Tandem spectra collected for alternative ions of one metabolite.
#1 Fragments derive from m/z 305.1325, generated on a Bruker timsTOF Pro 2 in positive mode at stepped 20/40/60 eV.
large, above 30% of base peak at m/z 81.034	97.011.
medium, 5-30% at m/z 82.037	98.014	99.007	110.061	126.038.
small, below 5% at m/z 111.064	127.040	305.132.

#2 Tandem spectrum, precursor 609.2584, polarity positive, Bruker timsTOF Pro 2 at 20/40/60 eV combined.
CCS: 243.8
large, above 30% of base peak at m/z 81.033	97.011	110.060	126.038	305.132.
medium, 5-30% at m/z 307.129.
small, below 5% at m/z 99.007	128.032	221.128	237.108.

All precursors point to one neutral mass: 304.1252 from 305.1325 as [M+H]+, 304.1256 from 609.2584 as [2M+H]+.
formula	C16H20N2O2S
fragments	from the [2M+H]+ precursor, 305.132 C16H21N2O2S+; 126.038 C6H8NS+; 110.060 C6H8NO+; 97.011 C5H5S+; 81.033 C5H5O+
smiles	O=C(NC1CCCC1)N(Cc1ccco1)Cc1cccs1
